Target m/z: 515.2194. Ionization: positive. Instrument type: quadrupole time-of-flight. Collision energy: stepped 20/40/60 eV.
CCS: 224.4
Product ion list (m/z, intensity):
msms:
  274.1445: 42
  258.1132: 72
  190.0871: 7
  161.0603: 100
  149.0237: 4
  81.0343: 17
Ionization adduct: [2M+H]+
What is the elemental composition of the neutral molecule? C15H15NO3
Which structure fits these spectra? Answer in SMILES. CC1COc2ccc(C(=O)NCc3ccco3)cc21
